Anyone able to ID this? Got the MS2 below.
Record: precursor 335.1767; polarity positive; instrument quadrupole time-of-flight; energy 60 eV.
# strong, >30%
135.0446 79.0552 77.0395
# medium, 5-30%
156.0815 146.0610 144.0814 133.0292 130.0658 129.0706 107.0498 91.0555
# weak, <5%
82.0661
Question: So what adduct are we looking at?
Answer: [M+H]+
Question: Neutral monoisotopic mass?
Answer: 334.1681
Question: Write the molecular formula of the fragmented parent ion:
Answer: C21H23N2O2+
Question: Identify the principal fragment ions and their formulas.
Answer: 135.0446 C8H7O2+, 79.0552 C6H7+, 77.0395 C6H5+
Question: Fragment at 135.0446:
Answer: C8H7O2+
Question: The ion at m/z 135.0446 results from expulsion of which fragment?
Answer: C13H16N2
Question: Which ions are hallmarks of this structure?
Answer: 130.0658 = indolylmethyl (quinolinium), 91.0555 = benzyl/tropylium, 77.0395 = phenyl
Question: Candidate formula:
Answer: C21H22N2O2
Question: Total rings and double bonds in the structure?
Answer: 12
Question: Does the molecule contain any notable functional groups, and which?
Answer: carboxylic acid; tertiary amine; benzene ring; indole; piperidine
Question: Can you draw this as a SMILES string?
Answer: O=C(O)c1ccccc1CN1CCC(c2c[nH]c3ccccc23)CC1
